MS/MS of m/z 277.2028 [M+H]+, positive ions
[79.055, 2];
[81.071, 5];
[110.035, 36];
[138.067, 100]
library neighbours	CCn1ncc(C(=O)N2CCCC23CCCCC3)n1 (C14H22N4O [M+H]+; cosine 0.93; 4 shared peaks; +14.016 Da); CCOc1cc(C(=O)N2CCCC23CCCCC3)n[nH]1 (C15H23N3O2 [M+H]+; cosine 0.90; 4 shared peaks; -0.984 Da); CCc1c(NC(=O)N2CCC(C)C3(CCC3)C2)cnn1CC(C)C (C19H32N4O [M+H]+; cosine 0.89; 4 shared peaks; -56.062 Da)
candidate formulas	C15H24N4O (+1.9 ppm), C12H25FN4O2 (-2.3 ppm), C13H29N2O2P (-4.1 ppm), C14H29ClN2O (-4.8 ppm); 7 CHNOPSFCl formulas within 10 ppm
formula	C15H24N4O
precursor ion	C15H25N4O+
fragments	138.067 C6H8N3O+; 110.035 C4H4N3O+; 81.071 C6H9+
groups	amide, pyrrolidine
smiles	CCn1nc(C)c(C(=O)N2CCCC2C2CCCC2)n1
instrument	Bruker timsTOF Pro 2
collision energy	40 eV
ccs	167.3
